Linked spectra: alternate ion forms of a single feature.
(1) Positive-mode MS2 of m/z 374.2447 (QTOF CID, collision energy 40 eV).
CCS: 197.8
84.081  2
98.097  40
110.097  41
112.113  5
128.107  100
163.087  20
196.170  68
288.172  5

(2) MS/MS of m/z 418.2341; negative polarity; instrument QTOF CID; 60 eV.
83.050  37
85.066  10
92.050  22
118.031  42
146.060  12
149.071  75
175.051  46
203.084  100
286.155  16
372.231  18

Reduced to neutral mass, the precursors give 373.2374 from 374.2447 as [M+H]+, 373.2359 from 418.2341 as [M+HCOO]-.
Question: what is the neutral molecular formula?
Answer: C21H31N3O3
Question: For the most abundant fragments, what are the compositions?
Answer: from the [M+H]+ precursor, 196.170 C12H22NO+, 163.087 C9H11N2O+, 128.107 C7H14NO+, 110.097 C7H12N+, 98.097 C6H12N+
Question: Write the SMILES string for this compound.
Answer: CNC(=O)c1cccc(NC(=O)C(C)N2CCC(OC3CCCC3)CC2)c1
